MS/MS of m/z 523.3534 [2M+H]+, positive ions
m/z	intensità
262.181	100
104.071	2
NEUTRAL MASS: 261.1729
FORMULA: C16H23NO2
PRECURSOR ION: C32H47N2O4+
FRAGMENTS: 262.181 C16H24NO2+
SMILES: CCOCC(=O)NC1CCC(Cc2ccccc2)C1
INSTRUMENT: Bruker timsTOF Pro 2
COLLISION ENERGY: 20 eV
CCS: 241.9
